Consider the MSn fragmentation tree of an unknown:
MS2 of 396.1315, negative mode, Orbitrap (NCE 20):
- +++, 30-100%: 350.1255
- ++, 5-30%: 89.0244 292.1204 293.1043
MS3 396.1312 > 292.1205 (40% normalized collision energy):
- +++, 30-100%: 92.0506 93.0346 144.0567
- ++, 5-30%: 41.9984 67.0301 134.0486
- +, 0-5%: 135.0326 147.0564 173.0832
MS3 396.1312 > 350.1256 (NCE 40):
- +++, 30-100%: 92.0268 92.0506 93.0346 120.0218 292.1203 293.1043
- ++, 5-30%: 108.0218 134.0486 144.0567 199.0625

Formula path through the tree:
C19H18N5O5- -(CH2O2)-> C18H16N5O3-
{"adduct": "[M+HCOO]-", "formula": "C18H17N5O3", "smiles": "NC(=O)COc1ccc(C(=O)NCc2ccnc(-n3ccnc3)c2)cc1"}
